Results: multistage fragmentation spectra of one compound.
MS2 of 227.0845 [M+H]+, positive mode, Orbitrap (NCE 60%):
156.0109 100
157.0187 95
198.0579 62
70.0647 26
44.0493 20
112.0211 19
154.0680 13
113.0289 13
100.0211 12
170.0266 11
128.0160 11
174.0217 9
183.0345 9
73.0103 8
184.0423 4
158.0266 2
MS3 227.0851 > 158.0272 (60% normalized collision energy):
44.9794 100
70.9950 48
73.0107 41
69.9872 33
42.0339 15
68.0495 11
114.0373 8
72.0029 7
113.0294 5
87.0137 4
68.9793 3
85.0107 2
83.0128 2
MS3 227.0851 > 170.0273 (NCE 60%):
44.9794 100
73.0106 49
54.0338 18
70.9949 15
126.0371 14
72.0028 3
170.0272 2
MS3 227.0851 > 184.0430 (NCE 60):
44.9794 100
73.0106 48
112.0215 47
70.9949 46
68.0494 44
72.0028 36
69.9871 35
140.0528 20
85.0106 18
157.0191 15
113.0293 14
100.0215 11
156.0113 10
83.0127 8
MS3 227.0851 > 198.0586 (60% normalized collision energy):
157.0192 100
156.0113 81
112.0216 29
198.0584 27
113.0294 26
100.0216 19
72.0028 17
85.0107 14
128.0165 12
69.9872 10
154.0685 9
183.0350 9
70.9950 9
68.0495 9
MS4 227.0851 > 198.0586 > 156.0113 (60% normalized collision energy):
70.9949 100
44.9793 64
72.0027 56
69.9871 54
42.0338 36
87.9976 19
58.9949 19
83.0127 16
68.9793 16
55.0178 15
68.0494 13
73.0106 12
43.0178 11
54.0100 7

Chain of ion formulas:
C10H15N2O2S+ -(C4H7N)-> C6H8NO2S+
C10H15N2O2S+ -(C3H7N)-> C7H8NO2S+
C10H15N2O2S+ -(C2H5N)-> C8H10NO2S+
C10H15N2O2S+ -(CH3N)-> C9H12NO2S+ -(C3H6)-> C6H6NO2S+
1. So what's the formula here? C10H14N2O2S
2. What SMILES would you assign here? C1CCNCC1c1nc(C)c(C(=O)O)s1
